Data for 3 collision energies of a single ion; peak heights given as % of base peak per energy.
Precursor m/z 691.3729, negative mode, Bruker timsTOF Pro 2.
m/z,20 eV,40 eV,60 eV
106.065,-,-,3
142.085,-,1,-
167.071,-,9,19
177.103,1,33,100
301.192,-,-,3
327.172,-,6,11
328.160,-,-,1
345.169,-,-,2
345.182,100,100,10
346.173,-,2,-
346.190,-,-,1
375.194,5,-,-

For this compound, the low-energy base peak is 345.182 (C19H25N2O4-) and the high-energy base peak is 177.103 (C10H13N2O-).
{"adduct": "[2M-H]-", "formula": "C19H26N2O4", "smiles": "CCNC(=O)c1ccc(NC(=O)CC2(C(=O)O)CCCCC2)c(C)c1", "name": "1-({[4-(ethylcarbamoyl)-2-methylphenyl]carbamoyl}methyl)cyclohexane-1-carboxylic acid"}
